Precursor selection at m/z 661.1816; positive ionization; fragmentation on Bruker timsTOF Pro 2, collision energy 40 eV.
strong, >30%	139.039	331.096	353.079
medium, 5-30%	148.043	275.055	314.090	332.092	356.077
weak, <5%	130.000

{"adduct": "[2M+H]+", "neutral_mass": "330.0886", "formula": "C13H18N2O6S", "fragments": "148.043 C5H10NO2S+; 139.039 C7H7O3+", "rdbe": "6", "smiles": "Cc1oc(CNC(=O)C2CCCN2S(C)(=O)=O)cc1C(=O)O"}
